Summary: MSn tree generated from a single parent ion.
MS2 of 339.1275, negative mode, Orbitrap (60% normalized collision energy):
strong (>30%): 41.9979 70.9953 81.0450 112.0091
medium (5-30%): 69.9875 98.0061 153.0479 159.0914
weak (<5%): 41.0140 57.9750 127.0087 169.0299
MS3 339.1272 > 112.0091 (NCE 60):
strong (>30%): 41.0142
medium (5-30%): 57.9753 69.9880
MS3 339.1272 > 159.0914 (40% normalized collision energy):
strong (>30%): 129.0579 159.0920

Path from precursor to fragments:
C18H19N4OS- -(C14H15N2O)-> C4H4N2S-
{"adduct": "[M-H]-", "formula": "C18H20N4OS", "class": "Indoles and derivatives / Indoles", "smiles": "Cc1nc(NC2CC2)sc1C(=O)NCCc1c[nH]c2ccccc12"}
